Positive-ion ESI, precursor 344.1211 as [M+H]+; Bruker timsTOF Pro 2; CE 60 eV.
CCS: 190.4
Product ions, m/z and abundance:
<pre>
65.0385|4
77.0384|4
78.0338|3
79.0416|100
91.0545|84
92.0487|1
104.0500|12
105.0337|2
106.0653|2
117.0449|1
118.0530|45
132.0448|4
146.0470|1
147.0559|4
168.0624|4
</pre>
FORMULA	C18H15F2N3O2
SMILES	O=C(c1cc(-c2ccncc2)on1)N(Cc1ccccc1)CC(F)F
